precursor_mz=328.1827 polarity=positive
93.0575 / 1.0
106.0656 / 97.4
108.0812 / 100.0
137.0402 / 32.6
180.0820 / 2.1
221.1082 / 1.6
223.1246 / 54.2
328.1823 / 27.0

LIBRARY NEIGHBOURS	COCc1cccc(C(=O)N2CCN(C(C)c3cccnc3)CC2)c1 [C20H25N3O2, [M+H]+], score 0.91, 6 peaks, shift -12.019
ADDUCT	[M+H]+
FORMULA	C19H22FN3O
SMILES	c1(C(C)N2CCN(C(=O)c3ccc(F)c(C)c3)CC2)cccnc1
INSTRUMENT	Bruker timsTOF Pro 2
COLLISION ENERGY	20 eV
CCS	183.6
